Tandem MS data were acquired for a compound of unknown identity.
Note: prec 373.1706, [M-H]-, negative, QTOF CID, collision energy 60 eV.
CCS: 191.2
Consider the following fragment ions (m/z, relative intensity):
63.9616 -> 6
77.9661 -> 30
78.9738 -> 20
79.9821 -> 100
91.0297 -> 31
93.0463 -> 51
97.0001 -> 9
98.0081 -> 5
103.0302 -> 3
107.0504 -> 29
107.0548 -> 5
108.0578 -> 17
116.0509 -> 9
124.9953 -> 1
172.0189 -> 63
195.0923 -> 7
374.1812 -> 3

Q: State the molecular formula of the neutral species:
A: C19H26N4O2S
Q: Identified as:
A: 2-[({2-[(2-methylpiperidin-1-yl)methyl]phenyl}methyl)amino]pyridine-3-sulfonamide
Q: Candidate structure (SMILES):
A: CC1CCCCN1Cc1ccccc1CNc1ncccc1S(N)(=O)=O
